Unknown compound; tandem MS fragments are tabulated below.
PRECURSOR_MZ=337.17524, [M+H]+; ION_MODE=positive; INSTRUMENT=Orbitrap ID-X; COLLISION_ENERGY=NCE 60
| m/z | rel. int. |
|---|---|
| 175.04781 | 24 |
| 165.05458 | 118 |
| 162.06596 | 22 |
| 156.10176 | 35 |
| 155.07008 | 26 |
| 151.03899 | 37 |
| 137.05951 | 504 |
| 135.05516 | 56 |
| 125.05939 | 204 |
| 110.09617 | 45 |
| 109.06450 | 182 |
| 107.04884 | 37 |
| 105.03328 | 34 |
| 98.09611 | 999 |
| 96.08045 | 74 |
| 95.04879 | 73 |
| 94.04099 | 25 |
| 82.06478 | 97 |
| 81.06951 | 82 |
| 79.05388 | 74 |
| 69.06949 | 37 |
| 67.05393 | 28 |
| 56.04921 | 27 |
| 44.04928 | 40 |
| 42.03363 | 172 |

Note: [M+H]+ assumed; M = 337.17524 - 1.0073 = 336.1680 Da.
Filtering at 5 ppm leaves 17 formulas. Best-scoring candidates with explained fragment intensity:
C15H26F2N2O2S -1.0 ppm, 96%
C17H24N2O5 -1.7 ppm, 99%
C10H21FN8O4 +2.9 ppm, 91%
Looks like C17H24N2O5 is the answer: fragments fit, -1.7 ppm, RDBE 7.
Top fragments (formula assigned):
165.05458 C9H9O3+, loss of C8H16N2O2
137.05951 C8H9O2+, loss of C9H16N2O3
125.05939 C7H9O2+, loss of C10H16N2O3
109.06450 C7H9O+, loss of C10H16N2O4
98.09611 C6H12N+, loss of C11H13NO5
82.06478 C5H8N+, loss of C12H17NO5
42.03363 C2H4N+, loss of C15H21NO5
Explained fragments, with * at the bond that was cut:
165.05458 *C(=O)COc1cccc(OC)c1
137.05951 *COc1cccc(OC)c1
125.05939 *Oc1cccc(OC)c1
109.06450 *c1cccc(OC)c1
It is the C17H24N2O5 compound drawn as COC(=O)N1CCC(CNC(=O)COc2cccc(OC)c2)CC1.
Isomers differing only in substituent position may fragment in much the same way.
